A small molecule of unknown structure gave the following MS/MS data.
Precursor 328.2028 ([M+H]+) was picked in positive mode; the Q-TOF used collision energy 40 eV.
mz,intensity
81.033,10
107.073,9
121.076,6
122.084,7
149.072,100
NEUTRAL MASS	327.1947
FRAGMENTS	149.072 C8H9N2O+; 122.084 C7H10N2+; 121.076 C7H9N2+; 107.073 C7H9N+; 81.033 C5H5O+
FORMULA	C19H25N3O2
RDBE	9
GROUPS	urea, pyridine, furan
SMILES	Cc1cnccc1CNC(=O)N(Cc1ccoc1)C1CCCCC1
